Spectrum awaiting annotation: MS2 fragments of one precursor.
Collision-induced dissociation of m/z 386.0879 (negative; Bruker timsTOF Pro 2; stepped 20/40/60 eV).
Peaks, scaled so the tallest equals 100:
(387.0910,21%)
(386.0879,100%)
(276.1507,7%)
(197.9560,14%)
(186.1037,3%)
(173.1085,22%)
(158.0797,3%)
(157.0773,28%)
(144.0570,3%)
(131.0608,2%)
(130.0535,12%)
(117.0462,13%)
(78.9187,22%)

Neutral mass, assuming [M-H]-: 386.0879 + 1.0073 = 387.0952 Da.
Elemental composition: C19H22BrN3O, +1.4 ppm, RDBE 10.
Subformula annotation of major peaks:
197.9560 C7H5BrNO-, loss of C12H16N2
173.1085 C11H13N2-, loss of C8H8BrNO
157.0773 C10H9N2-, loss of C9H12BrNO
117.0462 C7H5N2-, loss of C12H16BrNO
78.9187 Br-, loss of C19H21N3O; bromide
Formula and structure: C19H22BrN3O; COc1ccc(CNC(c2nc3ccccc3[nH]2)C(C)C)cc1Br
